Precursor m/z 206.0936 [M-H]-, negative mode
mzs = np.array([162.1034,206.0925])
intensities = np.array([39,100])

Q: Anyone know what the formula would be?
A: C10H13N3O2
Q: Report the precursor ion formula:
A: C10H12N3O2-
Q: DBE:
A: 6
Q: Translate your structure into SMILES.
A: O=C(O)C1CCN(c2cnccn2)CC1
Q: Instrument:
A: Orbitrap ID-X
Q: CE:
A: 20% (normalized)
